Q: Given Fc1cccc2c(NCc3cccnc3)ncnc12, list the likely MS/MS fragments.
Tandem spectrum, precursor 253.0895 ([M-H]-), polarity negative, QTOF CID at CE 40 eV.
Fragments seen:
78.035 83 C5H4N-
100.021 37
113.015 29
114.022 156
120.026 241
134.029 53
140.026 63 C8H2N3-
141.034 165 C8H3N3-
147.037 22 C8H4FN2-
149.052 33 C8H6FN2-
160.032 999 C8H3FN3-
